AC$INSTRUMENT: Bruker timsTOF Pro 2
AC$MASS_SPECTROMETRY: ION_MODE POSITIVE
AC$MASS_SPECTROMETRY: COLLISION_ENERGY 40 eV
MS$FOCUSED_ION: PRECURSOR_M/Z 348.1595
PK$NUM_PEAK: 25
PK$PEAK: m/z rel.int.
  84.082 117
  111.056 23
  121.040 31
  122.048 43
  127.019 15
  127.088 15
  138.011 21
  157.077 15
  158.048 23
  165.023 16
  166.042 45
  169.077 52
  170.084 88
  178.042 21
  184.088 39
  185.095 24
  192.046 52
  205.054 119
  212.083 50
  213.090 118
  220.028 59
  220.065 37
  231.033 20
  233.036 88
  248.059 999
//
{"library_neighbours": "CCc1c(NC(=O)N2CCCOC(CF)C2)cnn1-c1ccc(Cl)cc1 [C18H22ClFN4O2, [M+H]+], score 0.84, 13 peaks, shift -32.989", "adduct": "[M+H]+", "formula": "C17H22ClN5O", "rdbe": "9", "smiles": "CCc1c(NC(=O)N2CC(N(C)C)C2)cnn1-c1ccccc1Cl"}
